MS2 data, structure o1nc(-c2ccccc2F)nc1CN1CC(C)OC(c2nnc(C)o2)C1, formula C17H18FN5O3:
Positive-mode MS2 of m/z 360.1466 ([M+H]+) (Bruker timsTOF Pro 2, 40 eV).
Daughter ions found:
84.0816=4 (C5H10N+)
86.0609=2 (C4H8NO+)
99.0559=3 (C4H7N2O+)
111.0560=39
112.0763=94 (C6H10NO+)
127.0507=2 (C5H7N2O2+)
140.0711=3 (C7H10NO2+)
196.1086=100 (C9H14N3O2+)
